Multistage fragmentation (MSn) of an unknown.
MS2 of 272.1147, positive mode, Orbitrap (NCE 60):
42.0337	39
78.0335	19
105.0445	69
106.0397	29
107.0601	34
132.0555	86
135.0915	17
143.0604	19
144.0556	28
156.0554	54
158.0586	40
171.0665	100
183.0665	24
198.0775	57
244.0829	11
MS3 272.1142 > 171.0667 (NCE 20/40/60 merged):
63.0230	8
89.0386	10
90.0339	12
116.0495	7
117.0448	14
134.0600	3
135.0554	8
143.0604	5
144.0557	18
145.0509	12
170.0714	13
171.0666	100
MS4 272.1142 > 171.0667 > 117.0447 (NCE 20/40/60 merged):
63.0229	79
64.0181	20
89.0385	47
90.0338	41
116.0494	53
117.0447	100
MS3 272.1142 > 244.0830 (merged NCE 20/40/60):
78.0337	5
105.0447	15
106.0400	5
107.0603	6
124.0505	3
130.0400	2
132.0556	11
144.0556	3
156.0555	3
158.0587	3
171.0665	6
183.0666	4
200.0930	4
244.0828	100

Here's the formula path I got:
C13H14N5O2+ -(C2H4)-> C11H10N5O2+
Ion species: [M+H]+. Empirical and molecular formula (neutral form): C13H13N5O2. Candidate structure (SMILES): CCn1ncc(-c2ccnc3cc(C(=O)O)nn23)c1C.
